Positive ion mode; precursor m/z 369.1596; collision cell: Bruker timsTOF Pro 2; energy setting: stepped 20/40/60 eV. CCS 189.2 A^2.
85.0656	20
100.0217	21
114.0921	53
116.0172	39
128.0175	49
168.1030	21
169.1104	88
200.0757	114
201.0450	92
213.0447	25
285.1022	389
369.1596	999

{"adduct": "[M+H]+", "formula": "C16H24N4O4S", "smiles": "O=C1C(Sc2n[nH]c(=O)n2CC2CCCO2)CCN1C1CCOCC1"}
